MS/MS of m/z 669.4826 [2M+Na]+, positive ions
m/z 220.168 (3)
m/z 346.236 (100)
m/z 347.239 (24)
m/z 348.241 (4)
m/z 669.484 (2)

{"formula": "C19H33NO3", "smiles": "CC1CCC(N(CC2CCCO2)C(=O)CC2(O)CCCC2)CC1", "instrument": "Bruker timsTOF Pro 2", "collision_energy": "20/40/60 eV combined", "ccs": "268.8"}
